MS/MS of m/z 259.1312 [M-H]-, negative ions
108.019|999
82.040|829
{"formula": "C12H16N6O", "groups": "urea; pyrazole", "smiles": "CC(C1CC1)n1nccc1NC(=O)Nc1cc[nH]n1", "instrument": "Bruker timsTOF Pro 2", "collision_energy": "20 eV", "ccs": "179.3"}
